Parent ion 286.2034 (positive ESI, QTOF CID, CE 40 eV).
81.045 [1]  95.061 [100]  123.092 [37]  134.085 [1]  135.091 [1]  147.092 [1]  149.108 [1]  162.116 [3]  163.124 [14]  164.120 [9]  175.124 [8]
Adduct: [M+H]+
Formula: C16H23N5
Smiles: Cn1nccc1CN1CCCC1c1nc2c([nH]1)CCCC2
Name: 2-{1-[(1-methyl-1H-pyrazol-5-yl)methyl]pyrrolidin-2-yl}-4,5,6,7-tetrahydro-1H-1,3-benzodiazole
